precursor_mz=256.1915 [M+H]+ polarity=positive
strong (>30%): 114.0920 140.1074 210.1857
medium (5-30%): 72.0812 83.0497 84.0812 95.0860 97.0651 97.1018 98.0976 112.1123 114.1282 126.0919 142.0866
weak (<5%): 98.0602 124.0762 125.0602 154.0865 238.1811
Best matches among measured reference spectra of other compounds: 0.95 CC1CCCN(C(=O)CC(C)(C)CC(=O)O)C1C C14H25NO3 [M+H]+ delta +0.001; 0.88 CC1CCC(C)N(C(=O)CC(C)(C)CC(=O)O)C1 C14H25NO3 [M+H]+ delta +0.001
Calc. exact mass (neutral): 255.1834
Candidate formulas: C14H25NO3 (+3.1 ppm), C12H22FN5 (-6.7 ppm), C7H22FN7O2 (+9.1 ppm)
Deduce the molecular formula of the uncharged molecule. C14H25NO3
Which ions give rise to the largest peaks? 210.1857 C13H24NO+; 140.1074 C8H14NO+; 114.0920 C6H12NO+
What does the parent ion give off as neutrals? CH2O2 (formic acid (or H2O + CO)) to 210.1857
Top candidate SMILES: CC(C)C1CCCN1C(=O)CC(C)(C)CC(=O)O
Compound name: 3,3-dimethyl-5-oxo-5-[2-(propan-2-yl)pyrrolidin-1-yl]pentanoic acid
Instrument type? Bruker timsTOF Pro 2
Energy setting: 40 eV
Collision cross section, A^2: 156.9
